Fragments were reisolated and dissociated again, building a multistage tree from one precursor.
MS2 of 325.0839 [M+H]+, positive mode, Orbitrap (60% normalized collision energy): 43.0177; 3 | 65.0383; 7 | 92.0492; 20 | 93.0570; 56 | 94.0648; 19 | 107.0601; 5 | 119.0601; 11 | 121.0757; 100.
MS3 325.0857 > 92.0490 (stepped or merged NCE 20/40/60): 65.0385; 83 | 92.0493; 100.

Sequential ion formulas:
C14H17N2O5S+ -(C8H11NO5S)-> C6H6N+
Formula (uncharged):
C14H16N2O5S
Structure, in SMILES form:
c1ccncc1CN(CC(=O)O)S(=O)(=O)c1cc(C)oc1C
